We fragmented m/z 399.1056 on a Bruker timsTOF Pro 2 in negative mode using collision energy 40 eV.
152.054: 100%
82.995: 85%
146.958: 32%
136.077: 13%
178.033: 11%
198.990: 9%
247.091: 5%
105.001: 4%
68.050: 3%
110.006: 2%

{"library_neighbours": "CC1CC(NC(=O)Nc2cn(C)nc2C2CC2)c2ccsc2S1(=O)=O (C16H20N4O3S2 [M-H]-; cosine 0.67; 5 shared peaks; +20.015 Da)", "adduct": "[M+HCOO]-", "candidate_formulas": "C16H22N2O3S2 (+0.6 ppm), C9H19F4N4O4P (-1.7 ppm), C13H23ClF4O2S (+8.6 ppm); 103 CHNOPSFCl formulas within 10 ppm", "formula": "C16H22N2O3S2", "precursor_ion": "C17H23N2O5S2-", "fragments": "178.033 C9H8NOS-, 152.054 C8H10NS-, 146.958 C4H3O2S2-, 136.077 C8H10NO-, 82.995 C4H3S-", "smiles": "CC1CC(NC(=O)NCC2=CCCCC2)c2ccsc2S1(=O)=O"}
